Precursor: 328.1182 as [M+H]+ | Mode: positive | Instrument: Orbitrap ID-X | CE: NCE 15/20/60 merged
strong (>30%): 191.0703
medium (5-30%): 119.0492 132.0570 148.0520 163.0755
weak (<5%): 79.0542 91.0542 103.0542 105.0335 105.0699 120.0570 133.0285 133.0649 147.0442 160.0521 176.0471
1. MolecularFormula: C18H17NO5
2. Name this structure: tranilast
3. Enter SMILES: COc1ccc(C=CC(=O)Nc2ccccc2C(=O)O)cc1OC
